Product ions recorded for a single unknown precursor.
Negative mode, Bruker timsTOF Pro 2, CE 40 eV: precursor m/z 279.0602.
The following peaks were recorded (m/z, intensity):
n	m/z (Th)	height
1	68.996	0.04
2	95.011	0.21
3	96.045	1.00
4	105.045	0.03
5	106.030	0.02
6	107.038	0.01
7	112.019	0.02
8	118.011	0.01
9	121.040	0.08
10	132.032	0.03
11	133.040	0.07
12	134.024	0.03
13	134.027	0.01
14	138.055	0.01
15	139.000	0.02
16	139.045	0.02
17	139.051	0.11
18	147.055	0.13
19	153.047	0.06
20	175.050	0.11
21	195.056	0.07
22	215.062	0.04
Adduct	[M-H]-
Formula	C10H11F3N2O4
Smiles	Cc1nc(C)c(C(=O)NC(CC(=O)O)C(F)(F)F)o1
